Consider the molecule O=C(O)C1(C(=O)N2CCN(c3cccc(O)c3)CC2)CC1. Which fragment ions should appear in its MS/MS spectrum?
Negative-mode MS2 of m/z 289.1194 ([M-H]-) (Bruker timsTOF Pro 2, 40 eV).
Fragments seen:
Major (30-100%): m/z 134.061,245.130
Moderate (5-30%): m/z 108.046,110.061,120.046,132.045,148.076,160.076,176.072,177.103
Minor (0-5%): m/z 83.050,93.035,107.037,107.050,131.037,134.023
CCS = 164.5
